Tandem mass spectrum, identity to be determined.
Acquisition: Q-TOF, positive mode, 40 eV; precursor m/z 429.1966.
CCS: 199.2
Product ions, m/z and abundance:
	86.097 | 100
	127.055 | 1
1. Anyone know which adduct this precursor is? [M+H]+
2. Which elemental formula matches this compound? C22H28N4O3S
3. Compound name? N-(1-{5-[(diethylamino)methyl]-1,2,4-oxadiazol-3-yl}cyclopentyl)naphthalene-1-sulfonamide
4. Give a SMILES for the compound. CCN(CC)Cc1nc(C2(NS(=O)(=O)c3cccc4ccccc34)CCCC2)no1
